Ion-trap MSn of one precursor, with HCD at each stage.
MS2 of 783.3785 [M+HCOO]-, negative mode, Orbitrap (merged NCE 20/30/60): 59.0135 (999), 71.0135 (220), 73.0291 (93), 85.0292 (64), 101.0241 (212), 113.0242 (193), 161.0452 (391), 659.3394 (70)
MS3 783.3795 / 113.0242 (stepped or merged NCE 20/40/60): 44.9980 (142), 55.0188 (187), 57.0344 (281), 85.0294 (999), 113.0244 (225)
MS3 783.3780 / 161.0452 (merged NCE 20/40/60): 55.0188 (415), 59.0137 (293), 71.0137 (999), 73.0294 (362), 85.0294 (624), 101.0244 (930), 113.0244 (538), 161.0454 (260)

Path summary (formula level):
C39H59O16-, minus C34H54O13 gives C5H5O3-
C39H59O16-, minus C33H50O11 gives C6H9O5-
Top-ranked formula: C38H58O14. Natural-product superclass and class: Terpenoids; Steroids. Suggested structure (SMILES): COC1CC(OC2CCC3(C)C(CCC4C3CCC3(C)C(C5=CC(=O)OC5)C(OC(C)=O)CC43O)C2)OC(C)C1OC1OC(CO)C(O)C(O)C1O. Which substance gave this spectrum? Urechitoxin.
